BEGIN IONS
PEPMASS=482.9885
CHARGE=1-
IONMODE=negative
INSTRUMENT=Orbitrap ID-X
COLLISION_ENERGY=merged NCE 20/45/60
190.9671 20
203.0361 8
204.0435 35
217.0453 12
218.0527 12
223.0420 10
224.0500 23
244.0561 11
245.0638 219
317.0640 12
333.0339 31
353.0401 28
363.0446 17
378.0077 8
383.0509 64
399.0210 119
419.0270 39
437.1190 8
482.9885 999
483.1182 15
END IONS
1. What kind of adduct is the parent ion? [M-H]-
2. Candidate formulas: C14H23Cl2O8PS2 (+1.8 ppm), C12H10F6N4O6S2 (+2.4 ppm), C19H12Cl2F2N4O3S (-3.6 ppm), C16H15Cl2F5O5S (+4.2 ppm); 264 CHNOPSFCl formulas within 5 ppm
3. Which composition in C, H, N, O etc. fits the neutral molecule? C19H12Cl2F2N4O3S
4. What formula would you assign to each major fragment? 245.0638 C12H7F2N4-
5. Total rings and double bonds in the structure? 14
6. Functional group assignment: alcohol, aniline nitrogen, sulfonamide, benzene ring, pyrimidine, aryl fluoride, aryl chloride
7. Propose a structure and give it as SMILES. Nc1ncc(C#Cc2c(F)ccc(NS(=O)(=O)c3cc(Cl)cc(CO)c3Cl)c2F)cn1
8. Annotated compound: GCN2-IN-6
